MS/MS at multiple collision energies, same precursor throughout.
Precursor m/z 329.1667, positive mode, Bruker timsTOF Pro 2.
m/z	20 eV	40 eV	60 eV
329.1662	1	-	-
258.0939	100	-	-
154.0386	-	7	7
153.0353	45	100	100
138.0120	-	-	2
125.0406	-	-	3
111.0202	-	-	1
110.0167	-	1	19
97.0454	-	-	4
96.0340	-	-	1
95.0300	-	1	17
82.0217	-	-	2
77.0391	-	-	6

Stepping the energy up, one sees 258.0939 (C15H13FNO2+) lose its lead to 153.0353 (C8H6FO2+).
1. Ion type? [M+H]+
2. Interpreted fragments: 258.0939 C15H13FNO2+, 153.0353 C8H6FO2+, 110.0167 C6H3FO+, 95.0300 C6H4F+
3. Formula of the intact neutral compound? C19H21FN2O2
4. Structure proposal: COc1ccc(C(=O)Nc2ccc(CN3CCCC3)cc2)c(F)c1
